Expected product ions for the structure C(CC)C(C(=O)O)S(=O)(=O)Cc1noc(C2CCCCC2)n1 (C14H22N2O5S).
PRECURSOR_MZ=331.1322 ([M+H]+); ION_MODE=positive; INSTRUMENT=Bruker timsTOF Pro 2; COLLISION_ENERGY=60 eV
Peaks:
(67.0551, 5.5), (79.0548, 3.7), (81.0705, 4.5), (83.0860, 100.0), (93.0709, 3.6), (95.0859, 27.3), (134.0965, 3.0), (165.1021, 4.2)
CCS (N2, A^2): 176.4
